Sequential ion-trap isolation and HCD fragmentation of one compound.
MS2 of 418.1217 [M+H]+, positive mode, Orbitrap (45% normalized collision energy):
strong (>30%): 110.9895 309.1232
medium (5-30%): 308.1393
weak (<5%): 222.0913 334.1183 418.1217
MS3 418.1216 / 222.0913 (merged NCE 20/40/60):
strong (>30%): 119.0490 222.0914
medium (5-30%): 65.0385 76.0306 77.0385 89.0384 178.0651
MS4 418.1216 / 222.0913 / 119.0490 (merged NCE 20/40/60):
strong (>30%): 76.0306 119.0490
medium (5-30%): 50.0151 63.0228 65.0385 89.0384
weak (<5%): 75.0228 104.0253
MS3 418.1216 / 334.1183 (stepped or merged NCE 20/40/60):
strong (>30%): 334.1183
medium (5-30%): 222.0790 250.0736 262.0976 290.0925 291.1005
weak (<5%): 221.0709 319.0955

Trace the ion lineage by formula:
C23H20N3O3S+, minus C4H4S gives C19H16N3O3+
Elemental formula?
C23H19N3O3S
Structure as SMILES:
COc1ccc(-c2c(NC(=O)c3cccs3)n(-c3ccccc3)nc(C)c2=O)cc1
